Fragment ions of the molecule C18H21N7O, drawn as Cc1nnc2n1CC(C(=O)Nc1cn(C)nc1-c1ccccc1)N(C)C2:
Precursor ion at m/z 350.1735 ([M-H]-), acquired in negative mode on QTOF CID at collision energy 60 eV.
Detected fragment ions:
Low (<5%): 108.057 125.082 151.099 157.064 184.051
Mid (5-30%): 123.067
High (>30%): 95.049 107.036
